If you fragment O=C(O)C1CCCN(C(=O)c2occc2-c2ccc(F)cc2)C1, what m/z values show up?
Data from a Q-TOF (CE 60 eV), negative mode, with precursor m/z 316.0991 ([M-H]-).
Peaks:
113.040|2 C9H5-
119.033|2
133.046|17 C9H6F-
135.026|100
161.042|33 C10H6FO-
Ion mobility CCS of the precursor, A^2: 172.9
